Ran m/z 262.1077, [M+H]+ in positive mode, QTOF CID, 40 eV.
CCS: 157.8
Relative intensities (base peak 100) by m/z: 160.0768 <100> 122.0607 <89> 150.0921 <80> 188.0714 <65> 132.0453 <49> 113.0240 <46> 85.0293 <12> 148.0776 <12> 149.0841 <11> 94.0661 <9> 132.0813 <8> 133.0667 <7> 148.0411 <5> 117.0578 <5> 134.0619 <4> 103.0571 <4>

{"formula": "C14H15NO4", "smiles": "O=C(O)C1CC1C(=O)N1CCCc2cccc(O)c21"}
